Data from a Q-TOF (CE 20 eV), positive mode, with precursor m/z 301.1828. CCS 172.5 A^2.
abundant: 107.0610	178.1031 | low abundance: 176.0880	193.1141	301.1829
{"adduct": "[M+H]+", "neutral_mass": "300.1750", "formula": "C17H21FN4", "precursor_ion": "C17H22FN4+", "fragments": "193.1141 C11H14FN2+; 178.1031 C11H13FN+; 107.0610 C6H7N2+", "rdbe": "9", "groups": "secondary amine, aniline nitrogen, benzene ring, piperidine, pyrazole, aryl fluoride", "smiles": "C=Cn1cc(CNC2CCCN(c3ccccc3F)C2)cn1"}
